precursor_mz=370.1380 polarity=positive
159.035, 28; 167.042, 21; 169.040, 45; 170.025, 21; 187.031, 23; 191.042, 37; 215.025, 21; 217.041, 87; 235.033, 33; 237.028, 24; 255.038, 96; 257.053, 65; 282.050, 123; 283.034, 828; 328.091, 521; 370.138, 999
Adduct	[M+H]+
Neutral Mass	369.1300
Formula	C17H18F3N3O3
Smiles	CCN(C(=O)c1ccc(-n2ncc(C(=O)O)c2C(F)(F)F)cc1)C(C)C
Instrument	Bruker timsTOF Pro 2
Collision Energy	20/40/60 eV combined
Ccs	186.3
